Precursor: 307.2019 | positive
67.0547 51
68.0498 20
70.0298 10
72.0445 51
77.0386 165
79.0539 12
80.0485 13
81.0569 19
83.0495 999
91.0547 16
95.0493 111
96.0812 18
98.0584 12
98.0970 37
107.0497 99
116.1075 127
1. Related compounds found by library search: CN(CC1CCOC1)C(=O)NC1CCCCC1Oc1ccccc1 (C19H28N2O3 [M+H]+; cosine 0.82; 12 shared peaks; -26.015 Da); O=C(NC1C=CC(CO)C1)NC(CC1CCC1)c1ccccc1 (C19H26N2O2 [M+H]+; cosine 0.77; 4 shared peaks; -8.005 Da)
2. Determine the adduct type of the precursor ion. [M+H]+
3. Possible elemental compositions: C17H26N2O3 (+0.9 ppm), C14H27FN2O4 (-2.8 ppm), C17H29ClF2 (+6.7 ppm); 14 CHNOPSFCl formulas within 10 ppm
4. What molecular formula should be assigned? C17H26N2O3
5. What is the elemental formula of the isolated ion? C17H27N2O3+
6. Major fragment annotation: 116.1075 C6H14NO+, 107.0497 C7H7O+, 95.0493 C6H7O+, 83.0495 C5H7O+, 77.0386 C6H5+
7. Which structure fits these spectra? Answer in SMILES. CN(CC1CCOC1)C(=O)NC(C)C(C)Oc1ccccc1
8. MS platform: Bruker timsTOF Pro 2
9. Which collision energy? 60 eV
10. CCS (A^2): 173.1
